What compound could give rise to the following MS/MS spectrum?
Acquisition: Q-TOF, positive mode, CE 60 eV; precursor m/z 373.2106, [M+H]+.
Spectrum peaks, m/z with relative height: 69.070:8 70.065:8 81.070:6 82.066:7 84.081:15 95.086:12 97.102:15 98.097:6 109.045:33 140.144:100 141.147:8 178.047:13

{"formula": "C19H27F3N2O2", "smiles": "CC(C)(C)C1CCN(C(=O)NC(Cc2ccccc2)C(F)(F)F)CC1O"}
